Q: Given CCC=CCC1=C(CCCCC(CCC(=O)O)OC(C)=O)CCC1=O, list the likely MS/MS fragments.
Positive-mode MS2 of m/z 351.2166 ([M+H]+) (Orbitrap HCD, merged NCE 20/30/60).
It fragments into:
67.0540 7
79.0539 15
81.0696 10
91.0540 17
93.0696 16
105.0696 17
107.0853 6
119.0853 9
123.0803 6
129.0697 6
131.0854 8
133.1010 6
171.1169 6
175.1118 6
177.1275 6
189.1275 8
255.1745 8
273.1852 20
291.1958 100
351.2164 20
